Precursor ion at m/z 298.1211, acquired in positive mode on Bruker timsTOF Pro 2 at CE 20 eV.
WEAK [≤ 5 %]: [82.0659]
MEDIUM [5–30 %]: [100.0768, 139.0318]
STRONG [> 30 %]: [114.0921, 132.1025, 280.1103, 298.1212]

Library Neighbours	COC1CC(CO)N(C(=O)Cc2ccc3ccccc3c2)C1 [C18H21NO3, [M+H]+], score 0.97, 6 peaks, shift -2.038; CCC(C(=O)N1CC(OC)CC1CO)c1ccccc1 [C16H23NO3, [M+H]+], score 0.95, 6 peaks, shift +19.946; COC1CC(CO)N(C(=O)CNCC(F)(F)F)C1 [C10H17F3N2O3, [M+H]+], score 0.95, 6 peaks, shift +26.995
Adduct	[M+H]+
Neutral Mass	297.1132
Formula	C15H20ClNO3
Fragments	280.1103 C15H19ClNO2+, 139.0318 C8H8Cl+, 132.1025 C6H14NO2+, 114.0921 C6H12NO+, 100.0768 C5H10NO+
Name	2-(2-chloro-3-methylphenyl)-1-[(2S,4S)-2-(hydroxymethyl)-4-methoxypyrrolidin-1-yl]ethan-1-one
Smiles	c1(Cl)c(C)cccc1CC(=O)N1CC(OC)CC1CO
